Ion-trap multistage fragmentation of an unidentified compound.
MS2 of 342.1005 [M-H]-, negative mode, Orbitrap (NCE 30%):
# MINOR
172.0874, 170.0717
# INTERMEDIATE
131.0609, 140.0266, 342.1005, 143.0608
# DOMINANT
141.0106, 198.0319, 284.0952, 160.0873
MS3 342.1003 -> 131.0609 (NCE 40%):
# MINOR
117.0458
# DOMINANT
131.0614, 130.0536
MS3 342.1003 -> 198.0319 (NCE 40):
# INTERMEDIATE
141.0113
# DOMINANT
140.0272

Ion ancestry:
C18H17ClN3O2- -(C10H10ClNO2)-> C8H7N2-
C18H17ClN3O2- -(C9H8N2)-> C9H9ClNO2-
1. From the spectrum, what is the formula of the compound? C18H18ClN3O2
2. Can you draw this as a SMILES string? O=C(COc1ccc(Cl)cc1C)NCCc1nc2ccccc2[nH]1
